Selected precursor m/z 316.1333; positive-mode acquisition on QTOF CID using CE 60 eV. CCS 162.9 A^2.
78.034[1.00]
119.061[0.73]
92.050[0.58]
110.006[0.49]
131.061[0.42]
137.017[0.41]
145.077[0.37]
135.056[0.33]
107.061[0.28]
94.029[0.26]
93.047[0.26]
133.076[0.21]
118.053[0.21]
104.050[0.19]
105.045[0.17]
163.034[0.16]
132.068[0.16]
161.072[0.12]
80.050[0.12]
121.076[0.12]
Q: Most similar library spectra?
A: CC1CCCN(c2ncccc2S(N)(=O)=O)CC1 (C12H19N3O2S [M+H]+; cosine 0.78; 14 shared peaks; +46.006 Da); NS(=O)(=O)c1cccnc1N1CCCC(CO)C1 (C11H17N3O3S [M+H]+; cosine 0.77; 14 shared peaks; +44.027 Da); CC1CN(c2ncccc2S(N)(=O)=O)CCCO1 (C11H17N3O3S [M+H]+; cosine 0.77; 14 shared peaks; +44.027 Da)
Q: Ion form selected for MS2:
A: [M+H]+
Q: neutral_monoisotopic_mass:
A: 315.1253
Q: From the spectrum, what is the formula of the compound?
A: C13H21N3O4S
Q: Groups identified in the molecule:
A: sulfonamide, pyridine, morpholine
Q: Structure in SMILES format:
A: O1CCN(c2ncccc2S(N)(=O)=O)CC1COC(C)C
